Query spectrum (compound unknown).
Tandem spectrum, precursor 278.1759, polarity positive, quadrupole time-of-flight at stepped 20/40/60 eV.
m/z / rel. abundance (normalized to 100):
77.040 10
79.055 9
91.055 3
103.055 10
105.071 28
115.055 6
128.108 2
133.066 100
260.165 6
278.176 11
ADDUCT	[M+H]+
FORMULA	C16H23NO3
NAME	2-ethyl-N-[3-hydroxy-2-(oxolan-3-yl)propyl]benzamide
SMILES	O=C(NCC(CO)C1CCOC1)c1ccccc1CC
